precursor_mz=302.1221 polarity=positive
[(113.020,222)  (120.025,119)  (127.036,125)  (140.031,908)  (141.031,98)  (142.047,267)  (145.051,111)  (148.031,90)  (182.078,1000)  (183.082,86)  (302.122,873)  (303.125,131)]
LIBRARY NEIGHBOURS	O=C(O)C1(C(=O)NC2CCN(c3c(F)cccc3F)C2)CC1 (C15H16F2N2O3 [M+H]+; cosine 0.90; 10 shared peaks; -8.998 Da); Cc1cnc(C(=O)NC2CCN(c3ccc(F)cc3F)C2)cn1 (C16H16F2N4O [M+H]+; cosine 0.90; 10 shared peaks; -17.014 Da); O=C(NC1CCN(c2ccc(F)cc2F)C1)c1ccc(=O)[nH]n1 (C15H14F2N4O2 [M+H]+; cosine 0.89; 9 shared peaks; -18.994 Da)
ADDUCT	[M+H]+
NEUTRAL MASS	301.1139
FORMULA	C15H13F2N5
GROUPS	aniline nitrogen, nitrile, benzene ring, pyrrolidine, aryl fluoride
SMILES	N#Cc1nccnc1NC1CCN(c2ccc(F)cc2F)C1
INSTRUMENT	Bruker timsTOF Pro 2
COLLISION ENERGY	20/40/60 eV combined
CCS	167.2
